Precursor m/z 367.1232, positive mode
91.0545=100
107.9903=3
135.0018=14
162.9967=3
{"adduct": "[M+H]+", "formula": "C19H18N4O2S", "precursor_ion": "C19H19N4O2S+", "smiles": "CN(C(=O)c1nc2cccnc2s1)C1CCN(Cc2ccccc2)C1=O", "instrument": "Bruker timsTOF Pro 2", "collision_energy": "60 eV", "ccs": "185.2"}
